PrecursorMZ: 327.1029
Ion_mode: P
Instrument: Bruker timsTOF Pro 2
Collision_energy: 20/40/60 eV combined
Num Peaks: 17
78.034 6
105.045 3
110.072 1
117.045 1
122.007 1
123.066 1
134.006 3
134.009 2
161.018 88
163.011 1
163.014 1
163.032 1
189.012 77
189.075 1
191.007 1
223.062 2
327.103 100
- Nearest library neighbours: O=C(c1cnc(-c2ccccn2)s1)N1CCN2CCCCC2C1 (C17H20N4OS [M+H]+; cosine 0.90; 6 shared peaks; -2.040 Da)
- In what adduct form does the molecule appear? [M+H]+
- Candidate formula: C15H14N6OS
- Identify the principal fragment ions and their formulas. 189.012 C9H5N2OS+; 161.018 C8H5N2S+; 105.045 C6H5N2+; 78.034 C5H4N+
- Identify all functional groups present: amide; pyridine; thiazole
- Which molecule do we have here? 2-(5-{3-methyl-5H,6H,7H,8H-[1,2,4]triazolo[4,3-a]pyrazine-7-carbonyl}-1,3-thiazol-2-yl)pyridine
- Which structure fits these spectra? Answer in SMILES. c1cccnc1-c1ncc(C(=O)N2CCn3c(C)nnc3C2)s1
